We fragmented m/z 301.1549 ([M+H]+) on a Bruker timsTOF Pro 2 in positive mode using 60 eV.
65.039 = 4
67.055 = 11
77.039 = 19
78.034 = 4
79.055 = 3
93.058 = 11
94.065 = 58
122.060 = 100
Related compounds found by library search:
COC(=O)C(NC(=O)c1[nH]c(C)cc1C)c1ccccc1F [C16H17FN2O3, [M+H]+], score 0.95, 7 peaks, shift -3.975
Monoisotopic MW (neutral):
300.1474
Candidate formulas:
C8H22FN6O3P (+0.4 ppm), C17H20N2O3 (+0.8 ppm), C14H21FN2O4 (-3.0 ppm); 33 CHNOPSFCl formulas within 10 ppm
Which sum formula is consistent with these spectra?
C17H20N2O3
For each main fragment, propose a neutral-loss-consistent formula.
122.060 C7H8NO+, 94.065 C6H8N+, 77.039 C6H5+
Substructure-indicative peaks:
77.039 = phenyl
Functional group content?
ester; amide; benzene ring
Enter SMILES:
CCOC(=O)C(NC(=O)c1[nH]c(C)cc1C)c1ccccc1
